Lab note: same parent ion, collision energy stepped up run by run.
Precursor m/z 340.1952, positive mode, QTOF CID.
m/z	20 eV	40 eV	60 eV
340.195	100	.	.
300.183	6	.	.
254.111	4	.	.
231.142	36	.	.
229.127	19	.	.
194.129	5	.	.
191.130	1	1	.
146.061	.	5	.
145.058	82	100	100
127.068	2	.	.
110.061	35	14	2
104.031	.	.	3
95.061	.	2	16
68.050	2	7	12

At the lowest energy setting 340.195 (C16H24F2N5O+) is the base peak; at the highest, 145.058 (C6H7F2N2+) is.
How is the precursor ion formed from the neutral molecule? [M+H]+
Give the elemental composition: C16H23F2N5O
Compound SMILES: Cc1noc(C)c1CN1CCN(Cc2cn(C)nc2C(F)F)CC1
